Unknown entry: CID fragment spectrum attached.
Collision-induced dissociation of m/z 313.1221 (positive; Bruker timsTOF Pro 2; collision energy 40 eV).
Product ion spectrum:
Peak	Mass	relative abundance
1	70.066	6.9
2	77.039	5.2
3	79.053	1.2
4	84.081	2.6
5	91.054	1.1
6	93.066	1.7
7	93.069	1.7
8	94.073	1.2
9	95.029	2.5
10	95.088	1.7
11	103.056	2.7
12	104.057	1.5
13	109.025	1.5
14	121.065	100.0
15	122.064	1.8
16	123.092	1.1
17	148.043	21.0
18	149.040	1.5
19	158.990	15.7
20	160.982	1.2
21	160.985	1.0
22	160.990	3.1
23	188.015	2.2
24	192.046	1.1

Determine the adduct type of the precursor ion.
[M+H]+
What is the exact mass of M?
312.1144
Give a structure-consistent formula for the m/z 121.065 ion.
C8H9O+
Anyone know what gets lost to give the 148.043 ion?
C9H11NO2
Are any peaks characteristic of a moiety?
70.066 = pyrrolinium (proline/pyrrolidine immonium)
Formula:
C14H20N2O4S
From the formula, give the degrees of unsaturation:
6
SMILES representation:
CS(=O)(=O)N1CCCC1C(=O)NC1CCCc2occc21
